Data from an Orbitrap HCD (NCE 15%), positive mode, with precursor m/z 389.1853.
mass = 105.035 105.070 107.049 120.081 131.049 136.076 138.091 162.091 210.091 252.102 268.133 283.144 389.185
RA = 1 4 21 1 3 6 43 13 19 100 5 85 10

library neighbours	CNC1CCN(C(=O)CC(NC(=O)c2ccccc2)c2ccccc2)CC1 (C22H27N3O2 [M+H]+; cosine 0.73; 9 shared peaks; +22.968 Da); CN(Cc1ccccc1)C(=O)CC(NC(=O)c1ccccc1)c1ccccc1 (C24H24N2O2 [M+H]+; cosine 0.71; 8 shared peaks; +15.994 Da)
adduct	[M+H]+
candidate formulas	C21H28ClF3O (-0.1 ppm), C24H24N2O3 (-1.7 ppm), C24H27ClF2 (+2.8 ppm); 50 CHNOPSFCl formulas within 5 ppm
formula	C24H24N2O3
fragments	283.144 C17H19N2O2+, 268.133 C17H18NO2+, 252.102 C16H14NO2+, 210.091 C14H12NO+, 162.091 C10H12NO+, 138.091 C8H12NO+, 136.076 C8H10NO+, 107.049 C7H7O+
diagnostic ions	107.049 = hydroxybenzyl
smiles	c1cc(CN(C)C(=O)CC(NC(=O)c2ccccc2)c2ccccc2)ccc1O
name	N-[(4-hydroxyphenyl)methyl]-N-methyl-3-phenyl-3-(phenylformamido)propanamide
